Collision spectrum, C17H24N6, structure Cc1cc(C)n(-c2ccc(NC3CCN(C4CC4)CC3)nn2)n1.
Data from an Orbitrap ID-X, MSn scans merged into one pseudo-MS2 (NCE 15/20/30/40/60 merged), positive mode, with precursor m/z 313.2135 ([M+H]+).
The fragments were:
>30%: [242.1400, 313.2133]
5-30%: [124.1119, 256.1556, 55.0541, 70.0649, 122.0963, 146.0711]
<5%: [96.0805, 79.0289, 133.0759, 97.0759, 42.0338, 190.1086, 202.1086, 95.0603, 228.1244, 82.0649, 67.0540, 68.0493]
